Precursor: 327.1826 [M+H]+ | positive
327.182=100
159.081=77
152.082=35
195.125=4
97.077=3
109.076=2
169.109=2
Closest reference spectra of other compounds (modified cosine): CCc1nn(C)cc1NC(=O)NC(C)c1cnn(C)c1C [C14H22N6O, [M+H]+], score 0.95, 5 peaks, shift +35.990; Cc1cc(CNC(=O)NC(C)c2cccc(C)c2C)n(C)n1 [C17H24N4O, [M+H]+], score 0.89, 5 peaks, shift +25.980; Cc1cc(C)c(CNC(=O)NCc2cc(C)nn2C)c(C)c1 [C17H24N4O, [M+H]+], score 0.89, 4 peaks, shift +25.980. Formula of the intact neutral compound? C18H22N4O2. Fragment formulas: 195.125 C9H15N4O+, 159.081 C11H11O+, 152.082 C7H10N3O+. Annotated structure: Cc1cc(CNC(=O)NC(C)c2oc3ccccc3c2C)n(C)n1. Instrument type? Bruker timsTOF Pro 2. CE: 20 eV. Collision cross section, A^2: 172.4.
